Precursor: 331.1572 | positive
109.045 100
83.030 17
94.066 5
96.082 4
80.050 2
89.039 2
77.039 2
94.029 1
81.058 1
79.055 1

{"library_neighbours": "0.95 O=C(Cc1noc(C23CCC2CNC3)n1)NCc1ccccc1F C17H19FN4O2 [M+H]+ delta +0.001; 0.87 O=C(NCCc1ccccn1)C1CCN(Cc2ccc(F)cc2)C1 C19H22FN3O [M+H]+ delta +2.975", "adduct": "[M+H]+", "formula": "C17H19FN4O2", "precursor_ion": "C17H20FN4O2+", "fragments": "109.045 C7H6F+; 96.082 C6H10N+", "smiles": "C1CC2CNCC12c1nc(CC(=O)NCc2cccc(F)c2)no1", "name": "rac-2-{5-[(1R,5R)-3-azabicyclo[3.2.0]heptan-1-yl]-1,2,4-oxadiazol-3-yl}-N-[(3-fluorophenyl)methyl]acetamide", "instrument": "Bruker timsTOF Pro 2", "collision_energy": "60 eV", "ccs": "173.3"}
